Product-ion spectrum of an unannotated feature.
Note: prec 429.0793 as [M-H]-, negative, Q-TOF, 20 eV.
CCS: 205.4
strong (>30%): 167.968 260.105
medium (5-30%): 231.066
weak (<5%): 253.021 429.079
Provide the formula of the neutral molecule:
C20H19ClN4O3S
What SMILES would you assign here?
CCN(CC(=O)Nc1ccc(NC(C)=O)cc1)C(=O)c1cc2c(Cl)cncc2s1
